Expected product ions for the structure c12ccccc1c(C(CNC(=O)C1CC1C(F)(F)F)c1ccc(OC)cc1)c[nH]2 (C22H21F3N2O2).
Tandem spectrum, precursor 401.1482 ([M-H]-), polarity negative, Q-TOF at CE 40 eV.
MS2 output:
Major (above 30% of base peak) at m/z 92.0139 112.0206 152.0318 220.0769 221.0855.
Moderate (5-30%) at m/z 116.0513 132.0273 401.1482.
Minor (below 5%) at m/z 107.0517 236.1084.
Collision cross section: 198.6
